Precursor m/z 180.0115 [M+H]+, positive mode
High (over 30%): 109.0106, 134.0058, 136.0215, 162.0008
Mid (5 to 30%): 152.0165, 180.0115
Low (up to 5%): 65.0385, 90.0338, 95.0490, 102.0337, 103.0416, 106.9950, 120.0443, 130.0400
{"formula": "C8H5NO2S", "precursor_ion": "C8H6NO2S+", "fragments": "162.0008 C8H4NOS+; 152.0165 C7H6NOS+; 136.0215 C7H6NS+; 134.0058 C7H4NS+", "groups": "carboxylic acid, benzene ring", "smiles": "O=C(O)c1cccc2cnsc12", "instrument": "Orbitrap ID-X", "collision_energy": "NCE 45"}
